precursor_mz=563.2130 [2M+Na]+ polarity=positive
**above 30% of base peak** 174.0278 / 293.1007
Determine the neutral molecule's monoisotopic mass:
270.1117
Empirical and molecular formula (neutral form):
C14H14N4O2
What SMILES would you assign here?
c1(NC(=O)N2Cc3ccccc3C2)nccn(C)c1=O
MS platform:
Bruker timsTOF Pro 2
Which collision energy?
40 eV
Collision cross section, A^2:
248.4
